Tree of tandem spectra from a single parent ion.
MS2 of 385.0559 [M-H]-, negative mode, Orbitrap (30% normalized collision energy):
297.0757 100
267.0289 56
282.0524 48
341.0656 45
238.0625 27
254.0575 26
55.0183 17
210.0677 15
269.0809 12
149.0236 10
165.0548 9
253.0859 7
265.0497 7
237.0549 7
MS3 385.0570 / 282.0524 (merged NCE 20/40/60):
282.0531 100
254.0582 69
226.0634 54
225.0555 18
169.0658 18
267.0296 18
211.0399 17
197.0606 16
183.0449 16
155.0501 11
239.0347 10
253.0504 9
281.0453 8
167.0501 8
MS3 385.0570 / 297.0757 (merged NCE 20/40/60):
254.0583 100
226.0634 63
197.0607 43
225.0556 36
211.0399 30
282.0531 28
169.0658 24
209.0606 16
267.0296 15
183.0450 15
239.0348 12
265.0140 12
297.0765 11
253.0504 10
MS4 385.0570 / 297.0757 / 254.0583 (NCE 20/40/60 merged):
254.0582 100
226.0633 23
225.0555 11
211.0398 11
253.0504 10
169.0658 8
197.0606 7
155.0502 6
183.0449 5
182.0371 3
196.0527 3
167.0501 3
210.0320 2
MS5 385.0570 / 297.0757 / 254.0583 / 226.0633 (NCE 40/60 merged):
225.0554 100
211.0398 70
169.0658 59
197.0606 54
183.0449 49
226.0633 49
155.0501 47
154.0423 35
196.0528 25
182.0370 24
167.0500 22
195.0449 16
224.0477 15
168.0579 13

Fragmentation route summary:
C19H13O9-, minus C3H3O4 gives C16H10O5-
C19H13O9-, minus C2O4 gives C17H13O5-, minus C2H3O gives C15H10O4-, minus CO gives C14H10O3-
formula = C19H14O9
class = Organooxygen compounds
np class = Polyketides / Aromatic polyketides / Depsidones
smiles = COc1cc(C)c2c(c1C=O)Oc1c(c(C)c(O)c3c1C(O)OC3=O)OC2=O
name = Stictic acid
